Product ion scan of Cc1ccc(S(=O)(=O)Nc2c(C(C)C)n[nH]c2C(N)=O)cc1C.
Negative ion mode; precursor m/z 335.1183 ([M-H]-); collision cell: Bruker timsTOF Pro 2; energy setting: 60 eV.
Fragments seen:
63.9632:100 105.0714:48 121.0658:26 169.0321:19
CCS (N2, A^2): 176.1
